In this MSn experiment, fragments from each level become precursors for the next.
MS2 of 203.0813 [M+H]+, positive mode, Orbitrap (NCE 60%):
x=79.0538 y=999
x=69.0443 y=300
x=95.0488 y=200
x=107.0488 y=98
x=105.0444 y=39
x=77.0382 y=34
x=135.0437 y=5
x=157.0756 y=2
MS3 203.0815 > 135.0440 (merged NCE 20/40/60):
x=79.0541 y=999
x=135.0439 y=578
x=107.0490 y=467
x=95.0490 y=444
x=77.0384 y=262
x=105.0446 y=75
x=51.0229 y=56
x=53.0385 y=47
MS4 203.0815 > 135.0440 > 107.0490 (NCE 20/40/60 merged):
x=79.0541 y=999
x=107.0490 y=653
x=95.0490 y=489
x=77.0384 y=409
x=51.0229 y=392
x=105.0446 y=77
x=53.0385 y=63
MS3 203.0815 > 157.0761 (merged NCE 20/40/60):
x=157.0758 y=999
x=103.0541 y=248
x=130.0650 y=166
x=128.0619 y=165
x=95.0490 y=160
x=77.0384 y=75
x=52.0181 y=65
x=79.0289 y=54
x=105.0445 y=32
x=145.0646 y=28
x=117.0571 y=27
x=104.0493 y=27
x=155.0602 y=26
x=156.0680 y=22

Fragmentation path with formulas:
C11H11N2O2+ -(C3H4N2)-> C8H7O2+ -(CO)-> C7H7O+
C11H11N2O2+ -(CH2O2)-> C10H9N2+
FORMULA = C11H10N2O2
SMILES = O=C(O)C(c1ccccc1)n1cccn1
